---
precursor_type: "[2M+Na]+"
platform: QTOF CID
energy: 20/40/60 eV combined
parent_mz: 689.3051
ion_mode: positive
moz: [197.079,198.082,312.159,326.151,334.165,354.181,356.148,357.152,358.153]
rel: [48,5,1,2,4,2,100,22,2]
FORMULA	C18H23NO5
RDBE	8
SMILES	CC(OCC1CCCO1)C(=O)N1CCc2ccccc2C1C(=O)O
NAME	2-{2-[(oxolan-2-yl)methoxy]propanoyl}-1,2,3,4-tetrahydroisoquinoline-1-carboxylic acid
